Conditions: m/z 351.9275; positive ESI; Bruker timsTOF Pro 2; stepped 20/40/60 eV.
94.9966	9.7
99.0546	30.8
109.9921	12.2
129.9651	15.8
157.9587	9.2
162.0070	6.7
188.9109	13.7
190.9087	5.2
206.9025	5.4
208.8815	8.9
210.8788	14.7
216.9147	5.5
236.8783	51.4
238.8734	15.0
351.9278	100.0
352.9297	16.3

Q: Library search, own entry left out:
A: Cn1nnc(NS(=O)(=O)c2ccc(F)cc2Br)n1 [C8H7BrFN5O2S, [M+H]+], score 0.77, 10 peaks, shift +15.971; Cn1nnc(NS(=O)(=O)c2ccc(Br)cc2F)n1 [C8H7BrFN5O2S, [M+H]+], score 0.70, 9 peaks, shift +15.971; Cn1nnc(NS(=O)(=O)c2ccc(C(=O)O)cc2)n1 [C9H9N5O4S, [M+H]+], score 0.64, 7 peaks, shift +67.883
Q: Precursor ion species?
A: [M+H]+
Q: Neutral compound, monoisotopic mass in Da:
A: 350.9192
Q: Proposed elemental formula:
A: C8H7BrClN5O2S
Q: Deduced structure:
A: Cn1nnc(NS(=O)(=O)c2c(Cl)cccc2Br)n1
